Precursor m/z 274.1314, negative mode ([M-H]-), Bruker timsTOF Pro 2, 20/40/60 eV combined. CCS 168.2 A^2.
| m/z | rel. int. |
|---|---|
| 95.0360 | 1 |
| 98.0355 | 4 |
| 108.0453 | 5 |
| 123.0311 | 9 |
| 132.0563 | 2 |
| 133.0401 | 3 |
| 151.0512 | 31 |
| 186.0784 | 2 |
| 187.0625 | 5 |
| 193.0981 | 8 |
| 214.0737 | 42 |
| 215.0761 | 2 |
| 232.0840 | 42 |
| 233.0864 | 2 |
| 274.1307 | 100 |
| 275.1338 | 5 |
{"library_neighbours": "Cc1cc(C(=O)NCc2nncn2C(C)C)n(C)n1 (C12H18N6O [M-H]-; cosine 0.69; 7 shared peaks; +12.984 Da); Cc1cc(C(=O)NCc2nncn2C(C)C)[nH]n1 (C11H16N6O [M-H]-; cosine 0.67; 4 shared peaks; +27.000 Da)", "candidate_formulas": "C13H17N5O2 (+1.6 ppm), C8H20F3N5S (-1.7 ppm), C12H21NO6 (+6.5 ppm); 11 CHNOPSFCl formulas within 10 ppm", "formula": "C13H17N5O2", "groups": "amide, pyridine", "smiles": "CCCOc1nc(C)ccc1C(=O)NCc1nnc[nH]1"}
